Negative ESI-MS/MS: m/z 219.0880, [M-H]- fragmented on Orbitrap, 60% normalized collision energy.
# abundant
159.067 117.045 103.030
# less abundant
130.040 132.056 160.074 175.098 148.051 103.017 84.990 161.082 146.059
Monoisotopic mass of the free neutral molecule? 220.0960. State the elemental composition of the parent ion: C10H11N4O2-. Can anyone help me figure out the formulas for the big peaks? 159.067 C8H7N4-, 130.040 C7H4N3-, 117.045 C7H5N2-. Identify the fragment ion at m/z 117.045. C7H5N2-. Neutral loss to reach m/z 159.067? C2H4O2. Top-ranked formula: C10H12N4O2. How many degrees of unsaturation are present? 7. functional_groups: carboxylic acid, aniline nitrogen, pyrimidine. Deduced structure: CN(C)c1ncnc2c1cc(C(=O)O)n2C.
